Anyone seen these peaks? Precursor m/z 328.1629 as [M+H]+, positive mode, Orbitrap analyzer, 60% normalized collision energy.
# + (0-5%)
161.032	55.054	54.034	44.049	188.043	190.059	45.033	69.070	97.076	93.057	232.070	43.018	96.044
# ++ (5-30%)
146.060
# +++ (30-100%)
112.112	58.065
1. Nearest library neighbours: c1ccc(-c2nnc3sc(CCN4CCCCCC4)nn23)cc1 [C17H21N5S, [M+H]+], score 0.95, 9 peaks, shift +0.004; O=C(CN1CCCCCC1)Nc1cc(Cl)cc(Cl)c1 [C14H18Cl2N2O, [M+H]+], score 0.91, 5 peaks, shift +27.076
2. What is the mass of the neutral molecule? 327.1558
3. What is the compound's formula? C16H20F3N3O
4. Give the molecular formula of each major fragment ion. 146.060 C9H8NO+, 112.112 C7H14N+, 58.065 C3H8N+
5. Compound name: 2-(1-azepanyl)-N'-[3-(trifluoromethyl)benzylidene]acetohydrazide
6. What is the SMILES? O=C(CN1CCCCCC1)NN=Cc1cccc(C(F)(F)F)c1
